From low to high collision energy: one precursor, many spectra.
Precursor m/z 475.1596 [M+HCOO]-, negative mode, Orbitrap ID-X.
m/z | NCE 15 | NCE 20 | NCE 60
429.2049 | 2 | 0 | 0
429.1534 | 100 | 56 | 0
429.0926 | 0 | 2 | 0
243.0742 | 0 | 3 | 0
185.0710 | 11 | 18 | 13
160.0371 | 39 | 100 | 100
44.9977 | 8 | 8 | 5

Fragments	429.1534 C22H20F3N4O2-
Formula	C22H21F3N4O2
Smiles	c1c(NC(=O)NCCCn2nc(-c3ccc(C)cc3)ccc2=O)cccc1C(F)(F)F
